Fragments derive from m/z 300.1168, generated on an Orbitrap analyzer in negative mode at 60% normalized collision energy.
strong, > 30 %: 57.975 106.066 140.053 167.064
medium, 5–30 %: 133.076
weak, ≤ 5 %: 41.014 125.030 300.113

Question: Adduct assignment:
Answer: [M-H]-
Question: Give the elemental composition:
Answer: C16H19N3OS
Question: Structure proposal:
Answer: Cc1ccc(NC(=O)Nc2nc3c(s2)CC(C)CC3)cc1
